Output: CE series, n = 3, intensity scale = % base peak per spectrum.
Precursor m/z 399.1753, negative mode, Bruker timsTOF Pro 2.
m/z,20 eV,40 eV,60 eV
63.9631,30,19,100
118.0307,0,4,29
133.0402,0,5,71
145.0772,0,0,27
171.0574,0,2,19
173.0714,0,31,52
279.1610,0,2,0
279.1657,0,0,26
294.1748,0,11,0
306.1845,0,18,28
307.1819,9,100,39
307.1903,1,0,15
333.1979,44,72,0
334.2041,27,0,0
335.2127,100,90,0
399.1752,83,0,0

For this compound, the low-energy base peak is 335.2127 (C22H27N2O-) and the high-energy base peak is 63.9631 (O2S-).
1. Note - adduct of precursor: [M-H]-
2. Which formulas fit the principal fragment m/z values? 335.2127 C22H27N2O-; 334.2041 C22H26N2O-; 333.1979 C22H25N2O-; 307.1819 C20H23N2O-; 306.1845 C21H24NO-; 294.1748 C19H22N2O-; 173.0714 C10H9N2O-; 145.0772 C9H9N2-
3. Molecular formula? C22H28N2O3S
4. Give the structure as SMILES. CC(C)c1ccc(C(=O)Nc2ccc(N3CCCS3(=O)=O)cc2)c(C(C)C)c1
5. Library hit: N-[4-(1,1-dioxo-1lambda6,2-thiazolidin-2-yl)phenyl]-2,4-bis(propan-2-yl)benzamide
